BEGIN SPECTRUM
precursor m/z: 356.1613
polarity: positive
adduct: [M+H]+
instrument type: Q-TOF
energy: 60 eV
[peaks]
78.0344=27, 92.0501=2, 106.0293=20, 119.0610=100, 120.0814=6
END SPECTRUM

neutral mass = 355.1532
formula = C19H21N3O4
precursor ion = C19H22N3O4+
fragments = 120.0814 C8H10N+, 119.0610 C7H7N2+, 106.0293 C6H4NO+, 78.0344 C5H4N+
groups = carboxylic acid, amide, benzene ring, pyridine
smiles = CN(C(=O)c1ccncc1)c1ccc(CNC(=O)C(C)(C)C(=O)O)cc1
